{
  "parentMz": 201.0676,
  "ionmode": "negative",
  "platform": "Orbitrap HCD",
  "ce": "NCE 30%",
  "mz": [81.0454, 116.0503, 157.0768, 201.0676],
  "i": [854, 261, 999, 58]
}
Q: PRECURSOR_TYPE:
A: [M-H]-
Q: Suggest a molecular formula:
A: C11H10N2O2
Q: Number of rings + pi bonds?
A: 8
Q: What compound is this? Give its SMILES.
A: Cc1ccn(-c2cccc(C(=O)O)c2)n1
Q: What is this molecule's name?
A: 3-(3-methyl-1H-pyrazol-1-yl)benzoic acid
